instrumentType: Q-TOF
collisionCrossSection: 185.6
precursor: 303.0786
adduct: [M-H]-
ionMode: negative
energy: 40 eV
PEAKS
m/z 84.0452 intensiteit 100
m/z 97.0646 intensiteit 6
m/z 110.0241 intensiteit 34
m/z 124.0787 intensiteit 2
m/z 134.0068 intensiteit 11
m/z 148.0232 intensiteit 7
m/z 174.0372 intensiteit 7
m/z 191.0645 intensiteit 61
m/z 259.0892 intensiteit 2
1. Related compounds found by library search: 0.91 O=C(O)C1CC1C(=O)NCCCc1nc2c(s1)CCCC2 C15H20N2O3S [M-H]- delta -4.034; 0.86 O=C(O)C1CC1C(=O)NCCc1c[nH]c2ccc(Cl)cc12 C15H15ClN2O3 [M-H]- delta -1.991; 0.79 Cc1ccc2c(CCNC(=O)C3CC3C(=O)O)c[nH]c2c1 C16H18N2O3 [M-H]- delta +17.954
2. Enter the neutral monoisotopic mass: 304.0882
3. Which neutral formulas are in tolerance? C17H17ClO3 (-2.5 ppm), C10H14ClFN6O2 (+2.6 ppm), C15H16N2O3S (-7.5 ppm); 62 CHNOPSFCl formulas within 10 ppm
4. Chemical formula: C15H16N2O3S
5. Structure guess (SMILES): O=C(O)C1CC1C(=O)NCCCc1nc2ccccc2s1
6. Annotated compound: 2-{[3-(1,3-benzothiazol-2-yl)propyl]carbamoyl}cyclopropane-1-carboxylic acid
